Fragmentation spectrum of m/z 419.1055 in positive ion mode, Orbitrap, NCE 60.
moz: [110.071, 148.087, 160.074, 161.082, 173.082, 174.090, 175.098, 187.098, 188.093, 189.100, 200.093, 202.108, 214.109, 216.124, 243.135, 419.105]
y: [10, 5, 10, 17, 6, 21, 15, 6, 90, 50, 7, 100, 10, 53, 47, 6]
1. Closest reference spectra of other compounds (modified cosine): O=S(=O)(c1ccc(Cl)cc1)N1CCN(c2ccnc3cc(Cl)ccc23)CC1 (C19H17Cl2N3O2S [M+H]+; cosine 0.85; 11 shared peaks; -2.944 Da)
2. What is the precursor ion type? [M+H]+
3. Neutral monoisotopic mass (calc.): 418.0979
4. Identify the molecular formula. C18H19ClN6O2S
5. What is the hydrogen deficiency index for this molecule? 12
6. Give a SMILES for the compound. O=S(=O)(c1cccc(Cl)c1)N1CCN(c2cnn3c(C4CC4)nnc3c2)CC1
7. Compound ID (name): 1-(3-CHLOROBENZENESULFONYL)-4-{3-CYCLOPROPYL-[1,2,4]TRIAZOLO[4,3-B]PYRIDAZIN-7-YL}PIPERAZINE
